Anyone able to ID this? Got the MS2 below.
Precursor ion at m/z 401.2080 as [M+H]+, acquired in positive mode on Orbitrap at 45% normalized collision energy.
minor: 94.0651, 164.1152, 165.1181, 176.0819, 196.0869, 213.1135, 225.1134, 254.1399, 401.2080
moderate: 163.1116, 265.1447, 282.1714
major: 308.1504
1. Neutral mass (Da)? 400.2012
2. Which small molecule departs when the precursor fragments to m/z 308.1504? C6H7N
3. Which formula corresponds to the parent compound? C23H24N6O
4. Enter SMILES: c1ccc(-c2nc3c(c(NC4CCN(C(=O)Nc5ccccc5)C4)n2)CCC3)cn1
